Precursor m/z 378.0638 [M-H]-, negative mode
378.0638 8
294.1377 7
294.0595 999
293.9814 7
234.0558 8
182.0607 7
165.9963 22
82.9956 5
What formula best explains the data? C21H17NO2S2
Parent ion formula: C21H16NO2S2-
SMILES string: O=C(NCC(O)(c1ccsc1)c1cccs1)c1cccc2ccccc12
Instrument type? Orbitrap ID-X
CE: NCE 20%
